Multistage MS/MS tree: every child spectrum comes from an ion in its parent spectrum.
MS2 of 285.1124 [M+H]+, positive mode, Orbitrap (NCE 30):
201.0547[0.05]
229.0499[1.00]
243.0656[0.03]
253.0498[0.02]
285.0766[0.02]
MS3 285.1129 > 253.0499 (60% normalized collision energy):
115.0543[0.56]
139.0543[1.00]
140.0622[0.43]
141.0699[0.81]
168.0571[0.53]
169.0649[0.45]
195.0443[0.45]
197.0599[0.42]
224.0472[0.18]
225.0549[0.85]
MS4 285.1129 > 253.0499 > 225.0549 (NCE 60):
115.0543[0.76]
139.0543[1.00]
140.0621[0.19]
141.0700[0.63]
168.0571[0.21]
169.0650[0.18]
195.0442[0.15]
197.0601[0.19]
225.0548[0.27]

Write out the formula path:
C17H17O4+ -(C2H8)-> C15H9O4+ -(CO)-> C14H9O3+
Q: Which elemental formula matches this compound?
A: C17H16O4
Q: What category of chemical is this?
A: Coumarins and derivatives / Furanocoumarins
Q: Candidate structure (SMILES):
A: COc1c2ccoc2c(CC=C(C)C)c2oc(=O)ccc12
Q: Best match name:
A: Swietenocoumarin B
